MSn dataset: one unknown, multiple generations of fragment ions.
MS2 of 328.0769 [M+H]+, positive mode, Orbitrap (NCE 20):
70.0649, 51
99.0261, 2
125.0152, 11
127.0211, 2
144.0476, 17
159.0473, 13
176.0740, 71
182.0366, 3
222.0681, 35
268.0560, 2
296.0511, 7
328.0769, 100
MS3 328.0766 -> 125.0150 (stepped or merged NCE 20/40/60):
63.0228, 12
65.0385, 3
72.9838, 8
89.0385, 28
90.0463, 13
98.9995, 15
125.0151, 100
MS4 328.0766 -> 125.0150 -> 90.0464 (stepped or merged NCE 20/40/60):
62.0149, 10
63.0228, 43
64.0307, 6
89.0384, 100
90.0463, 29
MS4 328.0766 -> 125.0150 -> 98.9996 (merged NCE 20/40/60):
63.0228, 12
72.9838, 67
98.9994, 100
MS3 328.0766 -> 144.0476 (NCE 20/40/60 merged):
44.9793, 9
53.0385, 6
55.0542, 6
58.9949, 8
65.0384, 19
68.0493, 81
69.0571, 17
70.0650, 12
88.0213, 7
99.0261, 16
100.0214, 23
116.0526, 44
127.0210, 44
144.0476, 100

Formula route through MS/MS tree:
C15H19ClNO3S+ -(C8H13NO3S)-> C7H6Cl+ -(Cl)-> C7H6+
C15H19ClNO3S+ -(C8H13NO3S)-> C7H6Cl+ -(C2H2)-> C5H4Cl+
C15H19ClNO3S+ -(C9H9ClO2)-> C6H10NOS+
Formula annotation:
C15H18ClNO3S
Structure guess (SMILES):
COC(=O)CSC1CCN(C(=O)Cc2ccccc2Cl)C1
